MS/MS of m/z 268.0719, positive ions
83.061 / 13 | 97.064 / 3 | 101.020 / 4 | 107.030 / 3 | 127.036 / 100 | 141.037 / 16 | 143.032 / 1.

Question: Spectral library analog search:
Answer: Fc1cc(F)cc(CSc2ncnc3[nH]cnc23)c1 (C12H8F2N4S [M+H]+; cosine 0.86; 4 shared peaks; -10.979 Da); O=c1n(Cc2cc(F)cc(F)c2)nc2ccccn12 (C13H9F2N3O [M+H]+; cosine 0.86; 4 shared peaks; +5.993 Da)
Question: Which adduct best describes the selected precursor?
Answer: [M+H]+
Question: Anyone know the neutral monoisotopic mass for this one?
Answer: 267.0642
Question: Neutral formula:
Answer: C12H11F2N3S
Question: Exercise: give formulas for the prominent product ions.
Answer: 141.037 C5H7N3S+, 127.036 C7H5F2+, 107.030 C7H4F+
Question: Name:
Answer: 2-{[(2,3-difluorophenyl)methyl]sulfanyl}-6-methylpyrimidin-4-amine
Question: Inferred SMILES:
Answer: c1c(C)nc(SCc2cccc(F)c2F)nc1N
Question: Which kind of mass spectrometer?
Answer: Bruker timsTOF Pro 2
Question: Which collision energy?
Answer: 40 eV
Question: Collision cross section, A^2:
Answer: 155.6
